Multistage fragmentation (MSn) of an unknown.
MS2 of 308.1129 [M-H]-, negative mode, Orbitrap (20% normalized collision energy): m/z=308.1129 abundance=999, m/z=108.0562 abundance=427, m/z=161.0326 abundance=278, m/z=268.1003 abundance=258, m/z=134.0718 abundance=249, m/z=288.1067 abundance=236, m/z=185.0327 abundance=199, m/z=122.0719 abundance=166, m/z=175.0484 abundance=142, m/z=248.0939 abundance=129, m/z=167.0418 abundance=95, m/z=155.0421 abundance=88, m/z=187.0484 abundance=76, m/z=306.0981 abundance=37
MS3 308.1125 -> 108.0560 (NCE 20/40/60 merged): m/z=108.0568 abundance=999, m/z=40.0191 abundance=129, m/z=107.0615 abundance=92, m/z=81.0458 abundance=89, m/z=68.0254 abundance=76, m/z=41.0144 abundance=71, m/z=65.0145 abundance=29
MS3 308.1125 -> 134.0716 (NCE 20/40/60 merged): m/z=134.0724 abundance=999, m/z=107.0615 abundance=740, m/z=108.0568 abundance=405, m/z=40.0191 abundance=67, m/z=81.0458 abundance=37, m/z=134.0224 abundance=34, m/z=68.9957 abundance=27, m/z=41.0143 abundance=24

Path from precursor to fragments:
C14H13F3N5- -(C9H7F3N2)-> C5H6N3-
C14H13F3N5- -(C7H5F3N2)-> C7H8N3-
Formula: C14H14F3N5
Smiles: Cc1cc(NC2CN(c3cc(C(F)(F)F)ccn3)C2)ncn1
